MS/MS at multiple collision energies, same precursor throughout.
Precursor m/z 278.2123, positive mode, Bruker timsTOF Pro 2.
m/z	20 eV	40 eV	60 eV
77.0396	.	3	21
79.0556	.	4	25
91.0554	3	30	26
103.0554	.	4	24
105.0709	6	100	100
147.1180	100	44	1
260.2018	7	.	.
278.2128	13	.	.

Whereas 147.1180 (C11H15+) is the most intense fragment under gentle conditions, 105.0709 (C8H9+) prevails under harsh ones.
How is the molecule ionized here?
[M+H]+
Annotate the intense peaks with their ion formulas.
147.1180 C11H15+; 105.0709 C8H9+; 103.0554 C8H7+; 91.0554 C7H7+; 79.0556 C6H7+; 77.0396 C6H5+
Proposed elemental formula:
C17H27NO2
Proposed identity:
4-[({[4-(2-methylpropyl)phenyl]methyl}amino)methyl]oxan-4-ol
What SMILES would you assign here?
CC(C)Cc1ccc(CNCC2(O)CCOCC2)cc1
